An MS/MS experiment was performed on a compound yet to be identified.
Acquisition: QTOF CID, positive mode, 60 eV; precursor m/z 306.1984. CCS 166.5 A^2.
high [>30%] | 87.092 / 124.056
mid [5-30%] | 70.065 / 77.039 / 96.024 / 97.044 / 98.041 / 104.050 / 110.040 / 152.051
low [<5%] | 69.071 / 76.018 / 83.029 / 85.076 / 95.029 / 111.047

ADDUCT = [M+H]+
FORMULA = C17H24FN3O
SMILES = O=C(CCc1cncc(F)c1)N1CCN(C2CCCC2)CC1
